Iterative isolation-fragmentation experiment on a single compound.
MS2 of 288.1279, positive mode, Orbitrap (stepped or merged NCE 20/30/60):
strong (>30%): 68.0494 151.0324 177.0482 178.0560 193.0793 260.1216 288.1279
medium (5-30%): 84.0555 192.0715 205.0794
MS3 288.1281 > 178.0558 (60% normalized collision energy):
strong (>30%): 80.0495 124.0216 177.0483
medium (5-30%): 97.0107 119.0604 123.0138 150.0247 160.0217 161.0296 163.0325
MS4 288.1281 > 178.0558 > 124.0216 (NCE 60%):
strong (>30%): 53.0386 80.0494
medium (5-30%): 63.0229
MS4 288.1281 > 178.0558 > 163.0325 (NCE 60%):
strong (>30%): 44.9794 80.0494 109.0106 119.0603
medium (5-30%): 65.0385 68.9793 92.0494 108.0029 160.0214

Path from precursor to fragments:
C14H18N5S+ -(C5H8N3)-> C9H10N2S+ -(CH3)-> C8H7N2S+
Q: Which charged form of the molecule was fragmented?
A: [M+H]+
Q: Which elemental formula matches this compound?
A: C14H17N5S
Q: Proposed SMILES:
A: CC(C)c1nc2ccc(NCc3cnnn3C)cc2s1
